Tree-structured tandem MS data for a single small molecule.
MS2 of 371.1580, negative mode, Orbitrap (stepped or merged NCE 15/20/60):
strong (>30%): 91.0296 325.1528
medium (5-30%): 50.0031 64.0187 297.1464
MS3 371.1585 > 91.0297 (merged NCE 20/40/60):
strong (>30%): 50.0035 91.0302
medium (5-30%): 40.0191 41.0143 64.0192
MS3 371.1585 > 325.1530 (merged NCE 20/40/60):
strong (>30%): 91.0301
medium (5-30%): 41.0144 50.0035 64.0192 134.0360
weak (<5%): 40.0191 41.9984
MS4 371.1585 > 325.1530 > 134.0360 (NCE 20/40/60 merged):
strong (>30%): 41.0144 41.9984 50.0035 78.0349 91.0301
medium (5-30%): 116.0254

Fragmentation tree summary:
C16H19N8O3- -(C11H16N6O3)-> C5H3N2-
C16H19N8O3- -(CH2O2)-> C15H17N8O-
Question: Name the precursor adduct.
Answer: [M+HCOO]-
Question: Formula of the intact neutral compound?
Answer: C15H18N8O
Question: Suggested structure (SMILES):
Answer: N1(C)CC(NC(=O)c2ccn3nnnc3c2)C(c2cncn2C)C1
